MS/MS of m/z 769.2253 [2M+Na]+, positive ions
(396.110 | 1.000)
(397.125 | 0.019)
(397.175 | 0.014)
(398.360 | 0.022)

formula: C19H20ClN3O3
instrument: Bruker timsTOF Pro 2
collision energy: 20/40/60 eV combined
ccs: 284.1
